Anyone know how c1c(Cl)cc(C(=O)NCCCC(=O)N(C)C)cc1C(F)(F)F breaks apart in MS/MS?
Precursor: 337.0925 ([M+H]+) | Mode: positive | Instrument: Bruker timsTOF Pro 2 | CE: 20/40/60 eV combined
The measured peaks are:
above 30% of base peak: 206.983	178.988	337.093
5-30%: 114.093	292.036	72.046	113.109
below 5%: 144.019
